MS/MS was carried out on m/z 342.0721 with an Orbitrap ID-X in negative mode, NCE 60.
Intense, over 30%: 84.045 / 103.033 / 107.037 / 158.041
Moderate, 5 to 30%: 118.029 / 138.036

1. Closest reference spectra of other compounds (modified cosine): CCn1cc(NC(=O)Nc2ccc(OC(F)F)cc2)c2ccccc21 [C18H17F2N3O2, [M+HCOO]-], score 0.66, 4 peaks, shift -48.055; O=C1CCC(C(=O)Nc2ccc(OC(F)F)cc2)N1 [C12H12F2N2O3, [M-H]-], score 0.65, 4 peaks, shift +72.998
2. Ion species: [M-H]-
3. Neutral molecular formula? C14H15F2N3O3S
4. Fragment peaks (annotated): 107.037 C6H5NO-; 103.033 C3H7N2S-; 84.045 C4H6NO-
5. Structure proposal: CN=C1SC(CC(=O)Nc2ccc(OC(F)F)cc2)C(=O)N1C
